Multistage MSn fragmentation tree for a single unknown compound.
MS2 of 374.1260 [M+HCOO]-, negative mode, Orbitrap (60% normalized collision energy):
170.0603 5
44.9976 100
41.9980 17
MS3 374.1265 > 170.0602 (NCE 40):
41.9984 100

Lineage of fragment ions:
C20H16N5O3- -(C9H8N4O2)-> C11H8NO-
Deduce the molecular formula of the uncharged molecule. C19H15N5O. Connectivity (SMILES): c1(C(=O)NCc2cn(-c3cccnc3)nn2)cccc2ccccc12.
